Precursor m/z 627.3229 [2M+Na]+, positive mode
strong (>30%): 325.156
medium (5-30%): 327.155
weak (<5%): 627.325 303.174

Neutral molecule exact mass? 302.1664. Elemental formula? C14H26N2O3S. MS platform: Bruker timsTOF Pro 2. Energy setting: 20 eV. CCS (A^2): 253.6.
